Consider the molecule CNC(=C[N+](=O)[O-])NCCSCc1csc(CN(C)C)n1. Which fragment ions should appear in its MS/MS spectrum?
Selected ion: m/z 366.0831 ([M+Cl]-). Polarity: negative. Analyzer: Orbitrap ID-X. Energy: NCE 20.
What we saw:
```text
330.1046|100.0
142.0615|47.3
187.0360|31.6
```
